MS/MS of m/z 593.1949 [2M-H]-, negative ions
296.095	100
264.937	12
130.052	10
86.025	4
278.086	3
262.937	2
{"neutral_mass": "297.1013", "formula": "C14H16FNO5", "fragments": "130.052 C5H8NO3-; 86.025 C3H4NO2-", "smiles": "O=C(O)CC(NC(=O)C1COCCO1)c1ccc(F)cc1", "instrument": "Bruker timsTOF Pro 2", "collision_energy": "40 eV", "ccs": "227.2"}
